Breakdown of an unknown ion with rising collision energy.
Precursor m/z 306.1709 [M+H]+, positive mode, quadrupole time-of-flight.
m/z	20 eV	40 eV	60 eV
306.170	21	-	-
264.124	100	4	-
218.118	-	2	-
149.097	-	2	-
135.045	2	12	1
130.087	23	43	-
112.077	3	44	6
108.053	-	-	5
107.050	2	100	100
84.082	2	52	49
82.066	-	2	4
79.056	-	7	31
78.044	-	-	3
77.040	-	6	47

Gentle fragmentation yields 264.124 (C14H18NO4+) as the main ion, while stronger fragmentation makes 107.050 (C7H7O+) the main ion.
{"fragments": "264.124 C14H18NO4+, 135.045 C8H7O2+, 130.087 C6H12NO2+, 112.077 C6H10NO+, 107.050 C7H7O+, 84.082 C5H10N+, 79.056 C6H7+, 77.040 C6H5+", "formula": "C17H23NO4", "smiles": "CC(C)Oc1ccccc1CC(=O)N1CCC(C)(C(=O)O)C1"}
